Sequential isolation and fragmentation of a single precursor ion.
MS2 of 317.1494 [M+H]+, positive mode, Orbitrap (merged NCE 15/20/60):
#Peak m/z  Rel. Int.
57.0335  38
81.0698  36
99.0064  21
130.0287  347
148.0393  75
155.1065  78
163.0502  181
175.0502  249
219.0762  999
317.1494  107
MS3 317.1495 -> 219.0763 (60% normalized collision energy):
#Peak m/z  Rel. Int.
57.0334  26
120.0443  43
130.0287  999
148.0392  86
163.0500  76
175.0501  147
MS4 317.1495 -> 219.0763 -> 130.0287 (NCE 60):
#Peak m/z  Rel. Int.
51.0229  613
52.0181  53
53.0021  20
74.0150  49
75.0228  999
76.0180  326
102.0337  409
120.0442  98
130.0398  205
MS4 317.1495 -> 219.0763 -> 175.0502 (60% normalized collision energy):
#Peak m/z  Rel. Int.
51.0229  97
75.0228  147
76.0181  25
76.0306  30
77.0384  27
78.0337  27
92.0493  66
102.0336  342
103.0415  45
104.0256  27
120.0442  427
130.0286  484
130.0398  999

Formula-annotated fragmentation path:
C17H21N2O4+ -(C6H10O)-> C11H11N2O3+ -(C2H4O)-> C9H7N2O2+
Question: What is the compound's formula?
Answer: C17H20N2O4
Question: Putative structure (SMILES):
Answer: c1(=O)[nH]n(CC2COC3(CCCCC3)O2)c(=O)c2ccccc12
